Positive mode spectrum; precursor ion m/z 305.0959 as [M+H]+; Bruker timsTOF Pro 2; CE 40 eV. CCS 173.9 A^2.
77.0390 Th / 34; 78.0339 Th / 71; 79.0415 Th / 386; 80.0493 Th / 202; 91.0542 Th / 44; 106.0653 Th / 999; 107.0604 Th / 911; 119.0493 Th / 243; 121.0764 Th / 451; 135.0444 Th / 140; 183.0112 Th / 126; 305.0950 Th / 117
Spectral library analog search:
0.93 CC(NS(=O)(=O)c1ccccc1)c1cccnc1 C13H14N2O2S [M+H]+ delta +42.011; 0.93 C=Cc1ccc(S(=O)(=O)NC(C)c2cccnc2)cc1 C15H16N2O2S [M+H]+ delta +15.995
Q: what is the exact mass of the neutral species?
304.0882
Formula:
C15H16N2O3S
What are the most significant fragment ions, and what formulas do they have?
121.0764 C7H9N2+; 119.0493 C8H7O+; 107.0604 C6H7N2+; 106.0653 C7H8N+; 79.0415 C5H5N+
Structural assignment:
CC(NS(=O)(=O)c1ccc2c(c1)CCO2)c1cccnc1
